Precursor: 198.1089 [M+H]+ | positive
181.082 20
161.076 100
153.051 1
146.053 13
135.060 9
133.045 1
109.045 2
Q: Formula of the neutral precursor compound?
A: C11H13F2N
Q: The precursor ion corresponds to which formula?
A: C11H14F2N+
Q: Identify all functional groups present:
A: primary amine, benzene ring, aryl fluoride
Q: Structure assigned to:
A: Mofegiline
Q: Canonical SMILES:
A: NCC(=CF)CCc1ccc(F)cc1
Q: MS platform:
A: Orbitrap ID-X
Q: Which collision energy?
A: NCE 20%
